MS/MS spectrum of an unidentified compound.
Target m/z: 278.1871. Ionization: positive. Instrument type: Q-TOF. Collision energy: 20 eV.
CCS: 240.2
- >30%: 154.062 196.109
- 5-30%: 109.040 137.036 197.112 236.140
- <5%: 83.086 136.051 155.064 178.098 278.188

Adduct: [M+H]+
Formula: C15H23N3O2
Smiles: COc1cncc(C(=O)N(C(C)C)C2CCCCC2)n1
